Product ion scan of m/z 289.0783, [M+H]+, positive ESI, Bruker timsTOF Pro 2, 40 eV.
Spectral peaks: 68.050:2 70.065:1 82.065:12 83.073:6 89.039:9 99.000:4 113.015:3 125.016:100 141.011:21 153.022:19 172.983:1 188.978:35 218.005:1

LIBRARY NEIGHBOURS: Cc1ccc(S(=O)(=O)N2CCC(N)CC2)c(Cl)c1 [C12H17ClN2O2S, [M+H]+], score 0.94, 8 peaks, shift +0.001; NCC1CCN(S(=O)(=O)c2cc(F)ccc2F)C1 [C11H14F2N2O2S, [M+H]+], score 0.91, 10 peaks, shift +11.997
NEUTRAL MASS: 288.0699
FORMULA: C12H17ClN2O2S
SMILES: Cc1ccc(S(=O)(=O)N2CCC(CN)C2)c(Cl)c1
NAME: 1-[1-(2-chloro-4-methylbenzenesulfonyl)pyrrolidin-3-yl]methanamine
